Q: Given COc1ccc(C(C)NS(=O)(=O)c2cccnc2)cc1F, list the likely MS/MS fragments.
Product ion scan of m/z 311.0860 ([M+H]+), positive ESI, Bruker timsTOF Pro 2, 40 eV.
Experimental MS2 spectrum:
+ [≤ 5 %]: [138.048 [C8H7FO+]]
++ [5–30 %]: [79.042 [C5H5N+] 153.072 [C9H10FO+] 96.045 161.020]
+++ [> 30 %]: [159.023]
Ion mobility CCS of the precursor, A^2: 162.9
